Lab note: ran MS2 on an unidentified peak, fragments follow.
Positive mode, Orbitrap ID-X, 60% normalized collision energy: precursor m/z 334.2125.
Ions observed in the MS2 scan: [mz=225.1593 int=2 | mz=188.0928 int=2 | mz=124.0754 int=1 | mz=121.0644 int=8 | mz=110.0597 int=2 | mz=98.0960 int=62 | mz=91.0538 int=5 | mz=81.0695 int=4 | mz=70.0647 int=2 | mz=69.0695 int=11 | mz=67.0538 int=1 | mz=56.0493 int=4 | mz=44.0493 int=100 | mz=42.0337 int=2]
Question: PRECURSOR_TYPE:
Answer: [M+H]+
Question: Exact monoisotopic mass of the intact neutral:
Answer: 333.2052
Question: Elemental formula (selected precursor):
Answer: C18H28N3O3+
Question: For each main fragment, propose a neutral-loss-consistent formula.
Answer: 98.0960 C6H12N+; 69.0695 C5H9+; 44.0493 C2H6N+
Question: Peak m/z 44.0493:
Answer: C2H6N+
Question: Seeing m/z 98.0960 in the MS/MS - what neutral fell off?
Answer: C12H16N2O3
Question: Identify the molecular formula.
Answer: C18H27N3O3
Question: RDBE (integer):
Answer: 7
Question: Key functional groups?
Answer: urea, pyridine, piperidine
Question: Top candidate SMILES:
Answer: Cc1cc(OCC2CCCN(C(=O)NC3CCOCC3)C2)ccn1
